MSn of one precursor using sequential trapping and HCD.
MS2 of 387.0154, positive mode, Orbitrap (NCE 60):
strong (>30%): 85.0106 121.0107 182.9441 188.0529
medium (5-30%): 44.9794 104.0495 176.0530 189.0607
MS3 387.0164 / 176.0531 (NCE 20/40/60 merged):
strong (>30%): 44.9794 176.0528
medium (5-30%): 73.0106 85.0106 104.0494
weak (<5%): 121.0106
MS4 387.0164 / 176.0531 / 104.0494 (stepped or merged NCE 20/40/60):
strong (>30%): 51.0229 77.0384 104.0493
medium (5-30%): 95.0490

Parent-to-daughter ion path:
C18H16BrN2OS+, minus C8H6BrNO gives C10H10NS+, minus C3H4S gives C7H6N+
Which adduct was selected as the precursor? [M+H]+. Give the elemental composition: C18H15BrN2OS. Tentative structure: Cc1nc(-c2ccccc2)sc1CNC(=O)c1cccc(Br)c1.
